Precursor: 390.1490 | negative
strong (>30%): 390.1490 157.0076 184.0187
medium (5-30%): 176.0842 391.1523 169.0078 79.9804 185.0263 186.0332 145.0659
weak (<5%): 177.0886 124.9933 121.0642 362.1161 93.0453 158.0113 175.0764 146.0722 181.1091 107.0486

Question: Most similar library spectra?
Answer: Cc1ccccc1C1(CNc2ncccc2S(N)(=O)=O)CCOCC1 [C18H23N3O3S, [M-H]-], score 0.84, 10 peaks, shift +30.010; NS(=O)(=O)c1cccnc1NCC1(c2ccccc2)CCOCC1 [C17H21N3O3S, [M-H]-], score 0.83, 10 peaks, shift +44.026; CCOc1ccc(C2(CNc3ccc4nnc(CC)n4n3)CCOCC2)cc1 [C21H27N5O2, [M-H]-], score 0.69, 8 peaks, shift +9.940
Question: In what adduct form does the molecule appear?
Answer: [M-H]-
Question: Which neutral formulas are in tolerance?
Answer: C17H27F2N3OS2 (-0.2 ppm), C19H25N3O4S (-0.8 ppm), C19H23ClFN5O (-3.2 ppm), C16H24ClF2N5O2 (-6.1 ppm), C13H23FN7O4P (+7.6 ppm); 104 CHNOPSFCl formulas within 10 ppm
Question: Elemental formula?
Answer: C19H25N3O4S
Question: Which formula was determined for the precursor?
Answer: C19H24N3O4S-
Question: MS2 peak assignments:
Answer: 184.0187 C6H6N3O2S-; 169.0078 C6H5N2O2S-; 157.0076 C5H5N2O2S-
Question: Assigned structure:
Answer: CCOc1ccc(C2(CNc3ncccc3S(N)(=O)=O)CCOCC2)cc1
Question: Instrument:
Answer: Bruker timsTOF Pro 2
Question: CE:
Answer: 40 eV
Question: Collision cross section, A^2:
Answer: 192.4
